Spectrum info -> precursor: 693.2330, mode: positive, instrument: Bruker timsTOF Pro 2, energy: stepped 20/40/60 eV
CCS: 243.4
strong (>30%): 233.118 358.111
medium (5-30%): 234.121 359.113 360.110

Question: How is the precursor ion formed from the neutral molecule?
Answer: [2M+Na]+
Question: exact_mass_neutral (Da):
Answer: 335.1216
Question: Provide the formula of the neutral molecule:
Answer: C15H18FN5OS
